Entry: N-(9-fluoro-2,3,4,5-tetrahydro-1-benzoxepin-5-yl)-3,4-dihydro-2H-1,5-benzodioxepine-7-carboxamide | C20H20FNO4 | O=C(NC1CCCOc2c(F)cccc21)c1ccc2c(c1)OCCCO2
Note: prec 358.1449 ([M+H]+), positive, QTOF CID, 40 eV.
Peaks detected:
strong (>30%): 151.0759 [C9H11O2+] 165.0716 [C10H10FO+]
medium (5-30%): 93.0337 [C6H5O+] 95.0490 [C6H7O+] 109.0287 [C6H5O2+] 109.0451 [C7H6F+] 115.0544 [C9H7+] 117.0702 [C9H9+] 123.0444 [C7H7O2+] 125.0402 [C7H6FO+] 137.0764 [C9H10F+] 145.0653 [C10H9O+] 150.0477 [C9H7FO+] 177.0549 [C10H9O3+] 194.0817 [C10H12NO3+]
weak (<5%): 127.0544 [C10H7+]
Collision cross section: 186.0
